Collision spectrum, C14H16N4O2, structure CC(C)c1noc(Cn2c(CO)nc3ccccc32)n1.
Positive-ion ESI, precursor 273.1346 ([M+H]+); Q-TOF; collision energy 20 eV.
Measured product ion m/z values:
131.061:12[C8H7N2+] 161.072:9[C9H9N2O+] 185.083:61[C10H9N4+] 189.067:3 213.078:2[C11H9N4O+] 231.088:100[C11H11N4O2+] 255.125:3[C14H15N4O+] 273.135:55[C14H17N4O2+]
CCS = 165.2
